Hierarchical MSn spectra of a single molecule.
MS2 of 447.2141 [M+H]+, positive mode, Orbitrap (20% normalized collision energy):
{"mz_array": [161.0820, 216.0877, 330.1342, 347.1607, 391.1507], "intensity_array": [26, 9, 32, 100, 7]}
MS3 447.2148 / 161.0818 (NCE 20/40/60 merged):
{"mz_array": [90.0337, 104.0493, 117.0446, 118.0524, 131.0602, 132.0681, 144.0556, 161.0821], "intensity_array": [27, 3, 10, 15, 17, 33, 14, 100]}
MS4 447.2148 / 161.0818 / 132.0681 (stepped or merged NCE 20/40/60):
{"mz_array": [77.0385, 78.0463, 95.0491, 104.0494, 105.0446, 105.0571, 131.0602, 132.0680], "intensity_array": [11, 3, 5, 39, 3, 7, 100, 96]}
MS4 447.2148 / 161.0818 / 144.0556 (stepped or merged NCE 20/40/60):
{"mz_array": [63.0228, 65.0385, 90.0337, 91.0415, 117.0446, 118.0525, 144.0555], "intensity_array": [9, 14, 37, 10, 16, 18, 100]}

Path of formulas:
C24H27N6O3+, minus C16H18N2O3 gives C8H9N4+, minus HN2 gives C8H8N2+
C24H27N6O3+, minus C16H18N2O3 gives C8H9N4+, minus H3N gives C8H6N3+
Q: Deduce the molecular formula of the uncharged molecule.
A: C24H26N6O3
Q: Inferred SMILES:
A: CC(C)(C)OC(=O)NC(Cc1c[nH]c2ccccc12)C(=O)NNc1ncnc2ccccc12
